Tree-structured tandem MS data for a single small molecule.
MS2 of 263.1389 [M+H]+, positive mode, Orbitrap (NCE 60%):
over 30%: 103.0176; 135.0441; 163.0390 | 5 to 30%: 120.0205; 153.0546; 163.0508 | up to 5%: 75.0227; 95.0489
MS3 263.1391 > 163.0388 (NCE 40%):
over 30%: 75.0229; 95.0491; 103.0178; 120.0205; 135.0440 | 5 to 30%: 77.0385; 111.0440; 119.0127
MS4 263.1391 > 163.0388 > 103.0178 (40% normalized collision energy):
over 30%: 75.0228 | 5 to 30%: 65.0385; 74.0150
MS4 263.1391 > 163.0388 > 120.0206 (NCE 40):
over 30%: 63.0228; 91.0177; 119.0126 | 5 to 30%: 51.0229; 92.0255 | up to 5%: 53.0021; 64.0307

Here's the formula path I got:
C14H19N2O3+ -(C5H12N2)-> C9H7O3+ -(C2H4O2)-> C7H3O+
C14H19N2O3+ -(C5H12N2)-> C9H7O3+ -(C2H3O)-> C7H4O2+
{"formula": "C14H18N2O3", "smiles": "N1(C(=O)c2ccc(C(=O)OC)cc2)CCC(N)CC1"}
